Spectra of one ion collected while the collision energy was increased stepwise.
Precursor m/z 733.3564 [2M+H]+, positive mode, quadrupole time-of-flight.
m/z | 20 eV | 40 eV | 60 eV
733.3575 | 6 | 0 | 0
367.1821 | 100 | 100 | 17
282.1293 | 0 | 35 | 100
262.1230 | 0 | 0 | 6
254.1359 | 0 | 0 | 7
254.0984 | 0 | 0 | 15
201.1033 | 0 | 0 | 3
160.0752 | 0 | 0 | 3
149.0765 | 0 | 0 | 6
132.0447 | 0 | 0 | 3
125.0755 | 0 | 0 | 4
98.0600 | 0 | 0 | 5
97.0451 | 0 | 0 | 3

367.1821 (C22H24FN2O2+) dominates at low energy and 282.1293 (C18H17FNO+) at high energy.
1. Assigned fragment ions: 367.1821 C22H24FN2O2+; 282.1293 C18H17FNO+
2. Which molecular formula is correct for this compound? C22H23FN2O2
3. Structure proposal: C1CCC(=O)N1Cc1cccc(NC(=O)C2(c3cccc(F)c3)CCC2)c1
